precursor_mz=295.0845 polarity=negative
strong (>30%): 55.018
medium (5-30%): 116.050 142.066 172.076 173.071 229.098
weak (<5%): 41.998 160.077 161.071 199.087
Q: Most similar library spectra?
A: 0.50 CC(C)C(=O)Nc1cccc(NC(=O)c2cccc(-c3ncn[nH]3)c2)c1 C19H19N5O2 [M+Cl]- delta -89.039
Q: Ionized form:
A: [M+Cl]-
Q: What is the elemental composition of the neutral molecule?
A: C14H16N2O3
Q: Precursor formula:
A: C14H16ClN2O3-
Q: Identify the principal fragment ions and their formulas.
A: 173.071 C10H9N2O-, 142.066 C10H8N-, 55.018 C3H3O-
Q: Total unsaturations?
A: 8
Q: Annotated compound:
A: 3-methyl-N-(2-methyl-1-oxo-2,3-dihydro-1H-isoindol-4-yl)oxetane-3-carboxamide
Q: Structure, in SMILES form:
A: C1(C)(C(=O)Nc2cccc3c2CN(C)C3=O)COC1
Q: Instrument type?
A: Orbitrap ID-X
Q: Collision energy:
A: NCE 60
